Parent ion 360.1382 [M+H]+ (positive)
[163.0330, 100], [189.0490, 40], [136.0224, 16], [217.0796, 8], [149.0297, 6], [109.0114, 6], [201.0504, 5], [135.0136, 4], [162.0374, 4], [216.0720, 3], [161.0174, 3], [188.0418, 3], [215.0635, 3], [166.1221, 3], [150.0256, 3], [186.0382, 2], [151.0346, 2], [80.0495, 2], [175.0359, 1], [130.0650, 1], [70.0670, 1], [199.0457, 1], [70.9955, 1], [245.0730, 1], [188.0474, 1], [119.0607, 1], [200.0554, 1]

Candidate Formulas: C18H21N3O3S (+1.6 ppm), C16H23F2N3S2 (+2.2 ppm), C16H26NO4PS (-3.0 ppm), C17H26ClNO3S (-3.5 ppm); 80 CHNOPSFCl formulas within 10 ppm
Formula: C18H21N3O3S
Name: 1-[1-(1,3-benzothiazol-2-yl)piperidine-4-carbonyl]pyrrolidine-2-carboxylic acid
Smiles: C1CC(C(=O)N2CCCC2C(=O)O)CCN1c1nc2ccccc2s1
Instrument: Bruker timsTOF Pro 2
Collision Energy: 60 eV
Ccs: 175.1
